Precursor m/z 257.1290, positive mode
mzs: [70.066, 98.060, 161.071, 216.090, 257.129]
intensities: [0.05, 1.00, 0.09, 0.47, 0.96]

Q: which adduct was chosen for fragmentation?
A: [M+H-H2O]+
Q: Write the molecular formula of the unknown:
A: C15H18N2O3
Q: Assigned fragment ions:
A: 216.090 C12H12N2O2+, 161.071 C9H9N2O+, 98.060 C5H8NO+, 70.066 C4H8N+
Q: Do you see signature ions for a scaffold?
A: 70.066 = pyrrolinium (proline/pyrrolidine immonium)
Q: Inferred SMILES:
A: C=CCOc1ccccc1C(=O)NCC1CCC(=O)N1
Q: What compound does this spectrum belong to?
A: N-{[(2S)-5-oxopyrrolidin-2-yl]methyl}-2-(prop-2-en-1-yloxy)benzamide
Q: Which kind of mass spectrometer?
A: Bruker timsTOF Pro 2
Q: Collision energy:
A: 20 eV
Q: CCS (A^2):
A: 156.2
